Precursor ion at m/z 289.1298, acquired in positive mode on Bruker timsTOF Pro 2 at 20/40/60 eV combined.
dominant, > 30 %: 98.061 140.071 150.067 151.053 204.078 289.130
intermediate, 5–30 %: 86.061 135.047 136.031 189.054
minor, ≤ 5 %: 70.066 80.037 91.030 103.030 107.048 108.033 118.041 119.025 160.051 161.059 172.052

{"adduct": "[M+H]+", "candidate_formulas": "C14H16N4O3 (+1.0 ppm), C11H20ClF3N2O (+3.1 ppm), C8H17N8O2P (+4.6 ppm), C13H21ClN2O3 (-5.4 ppm), C14H19ClF2N2 (+7.1 ppm); 29 CHNOPSFCl formulas within 10 ppm", "formula": "C14H16N4O3", "fragments": "204.078 C10H10N3O2+; 150.067 C7H8N3O+; 98.061 C5H8NO+", "smiles": "COc1ccc(-c2noc(CCN3CCCC3=O)n2)cn1"}
